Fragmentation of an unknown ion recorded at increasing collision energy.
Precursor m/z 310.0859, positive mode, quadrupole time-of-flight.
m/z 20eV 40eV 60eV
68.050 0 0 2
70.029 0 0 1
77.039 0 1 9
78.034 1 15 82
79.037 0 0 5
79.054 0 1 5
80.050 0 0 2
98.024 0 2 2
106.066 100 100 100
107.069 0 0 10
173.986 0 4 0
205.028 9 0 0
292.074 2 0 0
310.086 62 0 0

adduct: [M+H]+
formula: C13H15N3O4S
name: 5-(methylsulfamoyl)-N-[1-(pyridin-2-yl)ethyl]furan-2-carboxamide
smiles: CNS(=O)(=O)c1ccc(C(=O)NC(C)c2ccccn2)o1
